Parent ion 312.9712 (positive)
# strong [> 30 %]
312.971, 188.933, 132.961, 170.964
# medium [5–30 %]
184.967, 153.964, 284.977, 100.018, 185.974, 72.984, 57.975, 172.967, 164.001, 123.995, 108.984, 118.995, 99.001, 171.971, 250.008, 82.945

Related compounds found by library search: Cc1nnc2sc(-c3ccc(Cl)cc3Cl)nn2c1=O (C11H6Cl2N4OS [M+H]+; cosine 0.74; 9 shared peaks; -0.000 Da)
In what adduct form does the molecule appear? [M+H]+
Candidate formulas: C11H6Cl2N4OS (0.0 ppm), C16H5ClO3S (-2.8 ppm), C7H4ClF2N4O4P (+4.0 ppm), C11H2F2N2O5S (-4.2 ppm); 32 CHNOPSFCl formulas within 5 ppm
Suggest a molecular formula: C11H6Cl2N4OS
Fragmentation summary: 284.977 C10H7Cl2N4S+, 250.008 C10H7ClN4S+, 108.984 C6H2Cl+
Sum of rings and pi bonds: 10
Elucidated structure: c1(Cl)ccc(-c2nn3c(=O)c(C)nnc3s2)cc1Cl
MS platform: Orbitrap ID-X, MSn scans merged into one pseudo-MS2
Which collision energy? NCE 20/40/45/60 merged
